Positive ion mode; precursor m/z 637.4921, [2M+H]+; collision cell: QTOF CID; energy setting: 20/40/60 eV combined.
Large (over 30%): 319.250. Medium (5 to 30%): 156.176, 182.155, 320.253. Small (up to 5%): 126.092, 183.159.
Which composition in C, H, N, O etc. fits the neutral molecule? C18H30N4O. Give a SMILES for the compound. CCC1(CC)CCCN(C(=O)NC2CCc3[nH]ncc3C2)CC1.
